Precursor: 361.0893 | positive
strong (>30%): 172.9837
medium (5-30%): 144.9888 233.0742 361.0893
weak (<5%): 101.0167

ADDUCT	[M+H]+
FORMULA	C15H16N6OS2
RDBE	11
SMILES	Cc1cc(C)c(-n2nnnc2SCC(=O)Nc2nccs2)c(C)c1
INSTRUMENT	Orbitrap ID-X
COLLISION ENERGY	15% (normalized)
